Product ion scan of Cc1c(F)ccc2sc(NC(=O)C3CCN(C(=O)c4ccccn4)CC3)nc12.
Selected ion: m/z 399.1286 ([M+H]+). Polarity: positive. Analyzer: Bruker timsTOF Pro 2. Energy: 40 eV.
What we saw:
**Dominant** 189.1028,183.0396,135.0562,106.0297
**Intermediate** 217.0979,78.0351
CCS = 187.3
